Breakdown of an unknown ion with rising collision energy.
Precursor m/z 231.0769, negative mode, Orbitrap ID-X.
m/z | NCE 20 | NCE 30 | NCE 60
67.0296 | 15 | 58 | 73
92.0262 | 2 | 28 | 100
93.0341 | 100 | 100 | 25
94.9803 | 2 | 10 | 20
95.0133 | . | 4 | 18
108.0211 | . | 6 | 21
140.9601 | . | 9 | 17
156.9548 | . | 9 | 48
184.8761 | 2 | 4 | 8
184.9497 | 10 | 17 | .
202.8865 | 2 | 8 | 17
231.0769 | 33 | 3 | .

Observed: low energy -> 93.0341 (C6H5O-) base peak; high energy -> 92.0262 (C6H4O-) base peak.
ADDUCT: [M-H]-
FRAGMENTS: 108.0211 C6H4O2-, 93.0341 C6H5O-, 92.0262 C6H4O-, 67.0296 C3H3N2-
FORMULA: C12H12N2O3
CLASS: Benzenoids > Benzene and substituted derivatives > Benzoic acids and derivatives
NAME: Dazoxiben
SMILES: O=C(O)c1ccc(OCCn2ccnc2)cc1
